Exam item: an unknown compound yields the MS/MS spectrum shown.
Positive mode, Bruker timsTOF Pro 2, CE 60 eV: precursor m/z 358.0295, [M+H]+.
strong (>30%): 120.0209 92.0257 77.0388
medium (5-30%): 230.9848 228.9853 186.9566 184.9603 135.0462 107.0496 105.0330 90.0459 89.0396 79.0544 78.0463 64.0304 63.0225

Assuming [M+H]+, subtracting the adduct gives 358.0295 - 1.0073 = 357.0222 Da for the neutral.
Elemental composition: C14H16BrNO5, +2.9 ppm, RDBE 7.
Peak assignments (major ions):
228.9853 C9H10BrO2+, loss of C5H7NO3
184.9603 C7H6BrO+, loss of C7H11NO4
135.0462 C8H7O2+, loss of C6H10BrNO3
107.0496 C7H7O+, loss of C7H10BrNO4; hydroxybenzyl
105.0330 C7H5O+, loss of C7H12BrNO4
90.0459 C7H6+, loss of C7H11BrNO5
89.0396 C7H5+, loss of C7H12BrNO5
77.0388 C6H5+, loss of C8H12BrNO5; phenyl
63.0225 C5H3+, loss of C9H14BrNO5
Substructure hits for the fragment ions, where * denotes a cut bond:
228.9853 *Cc1cc(Br)c(OC)c(OC)c1
135.0462 *c1cc(*)c(OC)c(OC)c1
Output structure C1(C(=O)NCc2cc(Br)c(OC)c(OC)c2)CC1C(=O)O, formula C14H16BrNO5.
